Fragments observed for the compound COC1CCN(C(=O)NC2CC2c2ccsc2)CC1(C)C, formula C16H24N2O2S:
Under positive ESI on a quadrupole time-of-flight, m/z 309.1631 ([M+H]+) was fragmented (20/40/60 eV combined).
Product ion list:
88.040	35
95.086	73	C7H11+
96.082	67	C6H10N+
110.097	45	C7H12N+
112.113	56	C7H14N+
114.056	31	C5H8NO2+
123.027	187	C7H7S+
128.071	64	C6H10NO2+
138.092	131	C8H12NO+
170.119	999	C9H16NO2+
187.145	52	C9H19N2O2+
309.164	35	C16H25N2O2S+
